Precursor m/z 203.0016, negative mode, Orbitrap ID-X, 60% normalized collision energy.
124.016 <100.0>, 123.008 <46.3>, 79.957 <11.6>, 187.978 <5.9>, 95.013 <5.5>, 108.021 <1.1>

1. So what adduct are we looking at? [M-H]-
2. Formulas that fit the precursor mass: C5H10F2O2S2 (-0.7 ppm), C10H5ClN2O (-0.8 ppm), C7H8O5S (-1.8 ppm), C5H2F2N4O3 (-3.0 ppm), C8H9FOS2 (+4.9 ppm); 6 CHNOPSFCl formulas within 5 ppm
3. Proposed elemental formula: C7H8O5S
4. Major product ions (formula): 187.978 C6H4O5S-; 79.957 O3S-
5. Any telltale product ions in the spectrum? 79.957 = SO3 radical anion
6. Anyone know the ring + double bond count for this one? 4
7. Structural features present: phenol; methoxy; sulfonic acid; benzene ring
8. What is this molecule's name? 4-hydroxy-3-methoxybenzenesulfonic acid
9. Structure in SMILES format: COc1cc(S(=O)(=O)O)ccc1O
